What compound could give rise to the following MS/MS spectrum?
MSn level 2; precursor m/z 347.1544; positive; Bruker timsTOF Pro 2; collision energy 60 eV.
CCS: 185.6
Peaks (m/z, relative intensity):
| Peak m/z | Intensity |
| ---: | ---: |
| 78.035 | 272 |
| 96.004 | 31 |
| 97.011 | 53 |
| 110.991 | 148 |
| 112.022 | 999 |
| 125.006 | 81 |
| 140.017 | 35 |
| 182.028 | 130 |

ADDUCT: [M+H]+
FRAGMENTS: 182.028 C8H8NO2S+, 140.017 C6H6NOS+, 125.006 C6H5OS+, 112.022 C5H6NS+, 110.991 C5H3OS+, 97.011 C5H5S+, 96.004 C5H4S+, 78.035 C5H4N+
FORMULA: C17H22N4O2S
RDBE: 9
SMILES: CC(=O)NCc1ccc(C(=O)N2CCCC(n3cc(C)cn3)C2)s1
